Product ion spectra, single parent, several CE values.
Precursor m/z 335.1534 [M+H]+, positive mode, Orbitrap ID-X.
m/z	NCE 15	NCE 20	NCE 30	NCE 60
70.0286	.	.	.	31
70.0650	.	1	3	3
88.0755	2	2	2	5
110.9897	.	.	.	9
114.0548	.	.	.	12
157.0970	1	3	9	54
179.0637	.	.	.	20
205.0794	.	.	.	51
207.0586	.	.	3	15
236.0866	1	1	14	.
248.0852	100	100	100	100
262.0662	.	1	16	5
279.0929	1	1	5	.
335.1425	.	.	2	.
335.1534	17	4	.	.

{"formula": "C16H22N4O2S", "smiles": "Cc1nn(CCNC(=O)N2CCOCC2)c(C)c1-c1ccsc1"}
